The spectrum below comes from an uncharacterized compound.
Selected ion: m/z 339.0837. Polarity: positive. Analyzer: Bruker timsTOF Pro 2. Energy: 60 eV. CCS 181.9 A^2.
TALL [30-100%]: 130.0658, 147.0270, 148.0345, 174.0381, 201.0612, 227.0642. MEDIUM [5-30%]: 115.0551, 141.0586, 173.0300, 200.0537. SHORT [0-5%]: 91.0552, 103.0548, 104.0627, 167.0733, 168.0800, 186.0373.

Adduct [M+H]+ -> M = 339.0837 - 1.0073 = 338.0764 Da
Of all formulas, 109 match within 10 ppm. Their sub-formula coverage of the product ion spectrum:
C15H10N6O4 +0.2 ppm, 100%
C15H18N2O3S2 +1.6 ppm, 100%
C12H11FN6O5 -3.2 ppm, 100%
Tie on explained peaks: C15H18N2O3S2 vs C15H10N6O4. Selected C15H18N2O3S2 at +1.6 ppm, RDBE 8.
Formulas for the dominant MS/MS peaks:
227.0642 C13H11N2S+, loss of C2H8O3S
200.0537 C12H10NS+, loss of C3H9NO3S
174.0381 C10H8NS+, loss of C5H11NO3S
104.0627 C8H8+, loss of C7H11N2O3S2
91.0552 C7H7+, loss of C8H12N2O3S2; benzyl/tropylium
Solution: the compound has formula C15H18N2O3S2 and SMILES COC(C)c1nc(-c2ccc3c(c2)CCN3S(C)(=O)=O)cs1.
